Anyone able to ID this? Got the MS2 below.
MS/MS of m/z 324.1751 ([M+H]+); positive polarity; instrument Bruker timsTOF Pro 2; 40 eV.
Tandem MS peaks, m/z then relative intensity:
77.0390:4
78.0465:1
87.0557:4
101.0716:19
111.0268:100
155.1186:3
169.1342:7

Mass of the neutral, [M+H]+ basis: 324.1751 - 1.0073 = 323.1678 Da
Entry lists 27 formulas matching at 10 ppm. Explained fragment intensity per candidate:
C13H26FN3O3S -0.2 ppm, 97%
C16H25N3O2S +3.3 ppm, 100%
C9H22FN9OS +8.1 ppm, 100%
C21H25NS -9.1 ppm, 76%
Fragment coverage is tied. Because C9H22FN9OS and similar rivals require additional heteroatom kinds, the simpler C16H25N3O2S is chosen (+3.3 ppm; RDBE 6).
Peak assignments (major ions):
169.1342 C9H17N2O+, loss of C7H9NOS
155.1186 C8H15N2O+, loss of C8H11NOS
111.0268 C6H7S+, loss of C10H19N3O2
101.0716 C4H9N2O+, loss of C12H17NOS
87.0557 C3H7N2O+, loss of C13H19NOS
77.0390 C6H5+, loss of C10H21N3O2S
Substructures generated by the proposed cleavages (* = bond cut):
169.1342 *CN(CC(=O)N(*)C)C1CCCC1
155.1186 *CN(CC(N)=O)C1CCCC1
111.0268 *C(C)c1cccs1
87.0557 *CN(*)CC(N)=O
Output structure CC(c1cccs1)N(C)C(=O)CN(CC(N)=O)C1CCCC1, formula C16H25N3O2S.
